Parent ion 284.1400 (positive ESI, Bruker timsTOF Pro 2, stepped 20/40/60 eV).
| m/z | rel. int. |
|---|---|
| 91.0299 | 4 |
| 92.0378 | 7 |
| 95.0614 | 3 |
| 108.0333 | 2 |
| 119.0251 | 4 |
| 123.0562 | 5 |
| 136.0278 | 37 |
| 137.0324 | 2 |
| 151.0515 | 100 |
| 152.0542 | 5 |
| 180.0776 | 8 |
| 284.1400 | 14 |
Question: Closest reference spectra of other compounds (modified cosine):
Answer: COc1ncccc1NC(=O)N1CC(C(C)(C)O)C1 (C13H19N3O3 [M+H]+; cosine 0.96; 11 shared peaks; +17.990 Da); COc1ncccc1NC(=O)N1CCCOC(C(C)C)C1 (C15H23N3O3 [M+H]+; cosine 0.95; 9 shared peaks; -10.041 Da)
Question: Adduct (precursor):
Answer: [M+H]+
Question: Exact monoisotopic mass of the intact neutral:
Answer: 283.1321
Question: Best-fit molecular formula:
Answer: C16H17N3O2
Question: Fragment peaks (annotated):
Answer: 180.0776 C8H10N3O2+, 151.0515 C7H7N2O2+, 136.0278 C6H4N2O2+, 123.0562 C6H7N2O+, 119.0251 C6H3N2O+, 92.0378 C5H4N2+, 91.0299 C5H3N2+
Question: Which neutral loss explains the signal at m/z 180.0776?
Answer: C8H8
Question: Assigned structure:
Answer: COc1ncccc1NC(=O)N1CCC1c1ccccc1
